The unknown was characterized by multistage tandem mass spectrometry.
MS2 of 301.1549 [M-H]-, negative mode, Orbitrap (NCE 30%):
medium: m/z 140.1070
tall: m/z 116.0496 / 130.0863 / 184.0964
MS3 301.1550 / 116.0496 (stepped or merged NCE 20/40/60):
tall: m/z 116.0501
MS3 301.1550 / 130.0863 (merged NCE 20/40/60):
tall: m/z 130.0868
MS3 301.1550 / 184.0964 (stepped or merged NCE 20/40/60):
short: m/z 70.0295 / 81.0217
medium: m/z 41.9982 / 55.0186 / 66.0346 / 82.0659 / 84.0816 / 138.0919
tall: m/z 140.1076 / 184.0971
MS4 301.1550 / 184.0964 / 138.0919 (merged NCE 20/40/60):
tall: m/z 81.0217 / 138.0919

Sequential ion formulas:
C17H21N2O3-, minus C9H15NO3 gives C8H6N-
Based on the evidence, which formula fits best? C17H22N2O3
Structure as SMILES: CC(C)CC(NC(=O)CCn1ccc2ccccc21)C(=O)O
